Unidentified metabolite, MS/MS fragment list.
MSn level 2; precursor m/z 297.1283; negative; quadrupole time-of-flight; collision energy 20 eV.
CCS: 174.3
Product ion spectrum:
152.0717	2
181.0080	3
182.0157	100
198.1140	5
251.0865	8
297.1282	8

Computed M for [M-H]-: 297.1283 + 1.0073 = 298.1356
formula_candidates=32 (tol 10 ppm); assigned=C14H22N2O3S; error=+1.6 ppm; rdbe=5
Assigned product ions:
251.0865 C12H15N2O2S-, loss of ethanol (C2H6O)
198.1140 C10H16NO3-, loss of C4H5NS
182.0157 C7H6N2O2S-, loss of C7H15O
181.0080 C7H5N2O2S-, loss of C7H16O
What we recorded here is N-[(3-ethoxy-1-hydroxy-2,2-dimethylcyclobutyl)methyl]-3-methyl-1,2-thiazole-4-carboxamide, with formula C14H22N2O3S and SMILES CCOC1CC(O)(CNC(=O)c2csnc2C)C1(C)C.
